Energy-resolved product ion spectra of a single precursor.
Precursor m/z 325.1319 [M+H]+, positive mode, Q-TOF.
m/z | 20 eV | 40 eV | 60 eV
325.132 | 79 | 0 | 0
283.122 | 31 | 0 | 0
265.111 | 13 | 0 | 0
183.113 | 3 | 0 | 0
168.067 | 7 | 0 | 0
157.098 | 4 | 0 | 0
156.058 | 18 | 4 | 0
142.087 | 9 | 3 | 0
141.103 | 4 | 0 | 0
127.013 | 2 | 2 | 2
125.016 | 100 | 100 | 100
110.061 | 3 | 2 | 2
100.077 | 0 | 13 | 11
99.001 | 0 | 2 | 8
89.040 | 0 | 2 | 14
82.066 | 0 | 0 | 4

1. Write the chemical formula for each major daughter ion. 283.122 C14H20ClN2O2+, 265.111 C14H18ClN2O+, 156.058 C8H11ClN+, 125.016 C7H6Cl+, 100.077 C5H10NO+, 89.040 C7H5+
2. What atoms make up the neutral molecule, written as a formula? C16H21ClN2O3
3. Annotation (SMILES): CC(=O)N1CCCC(O)(C(=O)N(C)Cc2ccccc2Cl)C1
